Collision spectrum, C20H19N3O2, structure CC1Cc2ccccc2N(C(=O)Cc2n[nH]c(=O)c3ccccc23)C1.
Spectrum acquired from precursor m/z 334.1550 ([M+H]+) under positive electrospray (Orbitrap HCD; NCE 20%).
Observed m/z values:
Product m/z: 148.1119,159.0552,174.0914,187.0502,334.1551
Intensity: 100,69,39,78,64
label: C10H14N+,C9H7N2O+,C11H12NO+,C10H7N2O2+,C20H20N3O2+
